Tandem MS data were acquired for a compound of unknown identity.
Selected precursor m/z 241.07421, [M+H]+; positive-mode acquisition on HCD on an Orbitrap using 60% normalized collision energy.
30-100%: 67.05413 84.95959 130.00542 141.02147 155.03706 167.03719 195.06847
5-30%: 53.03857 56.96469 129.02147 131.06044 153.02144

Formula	C11H13ClN2O2
Smiles	O=C(O)C1CCCN(c2ncccc2Cl)C1
